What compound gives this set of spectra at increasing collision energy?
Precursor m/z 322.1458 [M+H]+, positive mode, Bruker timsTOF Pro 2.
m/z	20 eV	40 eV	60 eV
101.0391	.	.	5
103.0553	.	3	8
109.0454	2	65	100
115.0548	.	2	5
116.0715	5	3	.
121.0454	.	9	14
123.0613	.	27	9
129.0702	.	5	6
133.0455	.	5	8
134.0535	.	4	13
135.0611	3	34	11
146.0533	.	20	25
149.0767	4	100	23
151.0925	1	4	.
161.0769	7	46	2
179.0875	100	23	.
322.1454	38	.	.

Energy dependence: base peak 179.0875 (C11H12FO+) at low CE -> 109.0454 (C7H6F+) at high CE.
FRAGMENTS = 179.0875 C11H12FO+, 161.0769 C11H10F+, 149.0767 C10H10F+, 146.0533 C10H7F+, 135.0611 C9H8F+, 134.0535 C9H7F+, 123.0613 C8H8F+, 121.0454 C8H6F+
FORMULA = C17H20FNO4
SMILES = C1CN(C(=O)C2(c3cccc(F)c3)CCOCC2)CC1C(=O)O
